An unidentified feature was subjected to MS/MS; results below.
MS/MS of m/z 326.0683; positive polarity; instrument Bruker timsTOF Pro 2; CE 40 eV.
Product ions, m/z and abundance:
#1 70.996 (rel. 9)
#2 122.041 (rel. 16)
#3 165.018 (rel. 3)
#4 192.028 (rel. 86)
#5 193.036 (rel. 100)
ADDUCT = [M+H]+
FORMULA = C15H16FNO2S2
SMILES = O=S(=O)(Cc1csc(-c2ccccc2F)n1)C1CCCC1
